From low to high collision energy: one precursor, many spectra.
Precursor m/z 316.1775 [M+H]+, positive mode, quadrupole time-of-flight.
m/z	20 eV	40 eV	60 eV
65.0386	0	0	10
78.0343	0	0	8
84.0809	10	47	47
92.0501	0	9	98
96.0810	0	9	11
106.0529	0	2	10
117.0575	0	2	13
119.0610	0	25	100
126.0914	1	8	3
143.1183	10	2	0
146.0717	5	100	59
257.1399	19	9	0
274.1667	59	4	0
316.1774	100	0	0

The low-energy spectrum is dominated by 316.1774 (C16H22N5O2+), the high-energy spectrum by 119.0610 (C7H7N2+).
FRAGMENTS: 274.1667 C14H20N5O+; 257.1399 C14H17N4O+; 146.0717 C8H8N3+; 119.0610 C7H7N2+; 96.0810 C6H10N+; 92.0501 C6H6N+; 84.0809 C5H10N+; 65.0386 C5H5+
FORMULA: C16H21N5O2
SMILES: c1nn(CC(=O)N2CCCC(NC(C)=O)C2)cc1-n1cccc1
